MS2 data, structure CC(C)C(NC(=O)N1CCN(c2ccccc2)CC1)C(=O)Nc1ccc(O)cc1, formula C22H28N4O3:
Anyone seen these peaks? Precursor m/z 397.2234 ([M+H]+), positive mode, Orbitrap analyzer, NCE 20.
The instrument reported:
155.0700:5 163.1228:48 189.1021:11 260.1752:100 288.1703:73
